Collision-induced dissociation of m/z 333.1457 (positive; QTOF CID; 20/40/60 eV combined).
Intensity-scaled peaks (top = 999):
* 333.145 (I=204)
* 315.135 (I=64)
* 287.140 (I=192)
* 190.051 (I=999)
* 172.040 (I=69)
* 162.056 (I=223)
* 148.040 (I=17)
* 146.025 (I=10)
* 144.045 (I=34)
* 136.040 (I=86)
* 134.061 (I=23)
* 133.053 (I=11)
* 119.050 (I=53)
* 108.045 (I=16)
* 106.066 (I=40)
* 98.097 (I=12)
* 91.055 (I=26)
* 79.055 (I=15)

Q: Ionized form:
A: [M+H]+
Q: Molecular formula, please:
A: C17H20N2O5
Q: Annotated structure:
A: CC1Oc2c(cccc2C(=O)N2CCCC(C)(C(=O)O)C2)NC1=O
